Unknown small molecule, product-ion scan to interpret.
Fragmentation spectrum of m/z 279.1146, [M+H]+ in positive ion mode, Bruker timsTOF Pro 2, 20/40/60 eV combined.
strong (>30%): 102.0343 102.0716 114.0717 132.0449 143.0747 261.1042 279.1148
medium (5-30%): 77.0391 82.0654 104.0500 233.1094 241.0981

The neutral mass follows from [M+H]+ as 279.1146 - 1.0073 = 278.1073 Da.
30 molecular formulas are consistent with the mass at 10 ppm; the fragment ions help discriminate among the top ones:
C7H15FN8OS -0.1 ppm, 62%
C14H15FN2O3 +2.3 ppm, 94%
C7H12F2N8O2 +7.9 ppm, 62%
best_formula=C14H15FN2O3 ppm_error=+2.3 rdbe=8
Annotated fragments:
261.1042 C14H14FN2O2+, loss of water (H2O)
143.0747 C7H10FNO+, loss of C7H6NO2
132.0449 C8H6NO+, loss of C6H10FNO2
102.0716 C5H9FN+, loss of C9H7NO3
102.0343 C7H4N+, loss of C7H12FNO3
Explained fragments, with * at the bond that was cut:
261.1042 *CC1CC(F)CN1C(=O)COc1ccccc1C#N
143.0747 *CC(=O)N1CC(F)CC1C*
132.0449 *COc1ccccc1C#N
102.0716 *CC1CC(F)CN1*
Output: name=2-{2-[(2S,4S)-4-fluoro-2-(hydroxymethyl)pyrrolidin-1-yl]-2-oxoethoxy}benzonitrile; formula=C14H15FN2O3; smiles=N#Cc1ccccc1OCC(=O)N1CC(F)CC1CO
